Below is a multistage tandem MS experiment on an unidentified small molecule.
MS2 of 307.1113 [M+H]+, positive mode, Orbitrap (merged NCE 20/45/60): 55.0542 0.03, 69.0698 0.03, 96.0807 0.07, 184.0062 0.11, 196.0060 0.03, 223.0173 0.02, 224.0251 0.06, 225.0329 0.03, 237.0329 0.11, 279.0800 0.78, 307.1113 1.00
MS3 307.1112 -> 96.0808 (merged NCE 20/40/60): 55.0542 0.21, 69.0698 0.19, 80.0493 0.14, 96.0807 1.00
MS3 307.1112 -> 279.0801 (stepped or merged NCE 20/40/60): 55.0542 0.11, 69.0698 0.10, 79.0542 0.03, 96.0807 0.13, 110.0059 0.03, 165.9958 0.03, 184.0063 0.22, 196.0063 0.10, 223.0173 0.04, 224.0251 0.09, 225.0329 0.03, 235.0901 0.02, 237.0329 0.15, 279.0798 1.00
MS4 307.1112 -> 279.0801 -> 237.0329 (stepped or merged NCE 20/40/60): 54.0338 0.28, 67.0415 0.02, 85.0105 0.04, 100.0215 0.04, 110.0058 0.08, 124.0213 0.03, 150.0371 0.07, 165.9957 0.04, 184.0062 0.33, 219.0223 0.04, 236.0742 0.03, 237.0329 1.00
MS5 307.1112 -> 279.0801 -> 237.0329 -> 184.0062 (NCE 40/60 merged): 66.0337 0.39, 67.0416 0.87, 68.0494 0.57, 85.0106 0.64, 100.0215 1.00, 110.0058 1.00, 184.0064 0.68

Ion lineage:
C15H19N2O3S+ -(C2H4)-> C13H15N2O3S+ -(C3H6)-> C10H9N2O3S+ -(C3H3N)-> C7H6NO3S+
1. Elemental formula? C15H18N2O3S
2. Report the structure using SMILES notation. CCOC(=O)c1sc2nc3n(c(=O)c2c1C)CCCCC3
